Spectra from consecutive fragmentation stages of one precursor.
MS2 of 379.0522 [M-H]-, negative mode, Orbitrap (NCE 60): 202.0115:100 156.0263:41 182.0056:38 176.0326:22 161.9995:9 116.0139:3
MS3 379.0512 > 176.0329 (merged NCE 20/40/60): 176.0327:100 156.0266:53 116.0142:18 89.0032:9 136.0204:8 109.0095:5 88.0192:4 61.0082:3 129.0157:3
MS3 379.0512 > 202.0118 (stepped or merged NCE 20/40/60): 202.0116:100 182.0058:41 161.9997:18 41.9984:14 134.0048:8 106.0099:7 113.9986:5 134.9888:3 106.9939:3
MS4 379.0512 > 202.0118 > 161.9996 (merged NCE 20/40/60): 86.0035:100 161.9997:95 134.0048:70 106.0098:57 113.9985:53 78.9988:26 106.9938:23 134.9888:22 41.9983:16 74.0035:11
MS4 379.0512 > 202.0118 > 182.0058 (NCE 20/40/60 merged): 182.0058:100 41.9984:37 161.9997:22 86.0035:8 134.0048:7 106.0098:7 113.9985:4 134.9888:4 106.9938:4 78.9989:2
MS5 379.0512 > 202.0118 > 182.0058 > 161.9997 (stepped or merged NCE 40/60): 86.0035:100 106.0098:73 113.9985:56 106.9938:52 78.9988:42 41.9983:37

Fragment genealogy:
C15H9F6N2O3- -(C8H4F3NO2)-> C7H5F3NO-
C15H9F6N2O3- -(C7H6F3NO)-> C8H3F3NO2- -(F2H2)-> C8HFNO2-
C15H9F6N2O3- -(C7H6F3NO)-> C8H3F3NO2- -(FH)-> C8H2F2NO2- -(FH)-> C8HFNO2-
What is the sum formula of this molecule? C15H10F6N2O3. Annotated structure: O=C(Nc1cc(C(F)(F)F)ccc1O)Nc1cc(C(F)(F)F)ccc1O.
